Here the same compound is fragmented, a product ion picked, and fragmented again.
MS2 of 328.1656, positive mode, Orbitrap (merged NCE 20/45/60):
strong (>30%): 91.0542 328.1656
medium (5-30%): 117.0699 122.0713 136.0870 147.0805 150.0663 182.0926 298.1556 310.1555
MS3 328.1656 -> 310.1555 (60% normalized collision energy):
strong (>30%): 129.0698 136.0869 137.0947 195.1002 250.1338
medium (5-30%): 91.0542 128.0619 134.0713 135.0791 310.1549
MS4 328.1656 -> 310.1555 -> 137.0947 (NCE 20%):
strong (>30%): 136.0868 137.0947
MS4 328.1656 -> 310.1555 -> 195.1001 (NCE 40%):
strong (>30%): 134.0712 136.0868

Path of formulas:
C18H22N3O3+ -(H2O)-> C18H20N3O2+ -(C11H9O2)-> C7H11N3+
C18H22N3O3+ -(H2O)-> C18H20N3O2+ -(C9H7)-> C9H13N3O2+
{"adduct": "[M+H]+", "formula": "C18H21N3O3", "smiles": "c1(C2OCCC2c2ccccc2)nnc2n1CC(C(=O)OC)CC2"}
